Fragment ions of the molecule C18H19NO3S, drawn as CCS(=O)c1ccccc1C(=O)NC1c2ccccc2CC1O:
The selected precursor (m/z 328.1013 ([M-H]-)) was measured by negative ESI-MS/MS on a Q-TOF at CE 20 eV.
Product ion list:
[282.060 ... 100; 299.062 ... 48; 146.062 ... 46; 328.101 ... 26; 300.069 ... 26; 264.050 ... 9; 252.103 ... 6; 144.046 ... 5; 151.009 ... 5; 238.069 ... 5; 179.017 ... 4; 123.015 ... 4; 152.017 ... 4; 281.053 ... 3; 234.092 ... 3]
CCS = 177.4
